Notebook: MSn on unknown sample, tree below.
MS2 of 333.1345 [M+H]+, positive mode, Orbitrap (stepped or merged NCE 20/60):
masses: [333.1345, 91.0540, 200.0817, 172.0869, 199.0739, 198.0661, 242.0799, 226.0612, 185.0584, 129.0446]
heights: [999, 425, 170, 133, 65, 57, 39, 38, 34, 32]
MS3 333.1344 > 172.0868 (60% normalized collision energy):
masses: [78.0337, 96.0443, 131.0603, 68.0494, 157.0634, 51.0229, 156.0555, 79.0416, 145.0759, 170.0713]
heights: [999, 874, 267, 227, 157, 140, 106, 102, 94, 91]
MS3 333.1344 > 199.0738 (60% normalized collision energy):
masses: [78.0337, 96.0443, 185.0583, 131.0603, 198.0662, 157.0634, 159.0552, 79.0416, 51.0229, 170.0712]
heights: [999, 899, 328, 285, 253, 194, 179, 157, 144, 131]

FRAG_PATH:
C19H17N4O2+ -(C9H7NO2)-> C10H10N3+
C19H17N4O2+ -(C8H8NO)-> C11H9N3O+
Write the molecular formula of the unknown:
C19H16N4O2
Output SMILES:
Cn1c(C(=O)NCc2ccccc2)cc2c(=O)n3ccccc3nc21
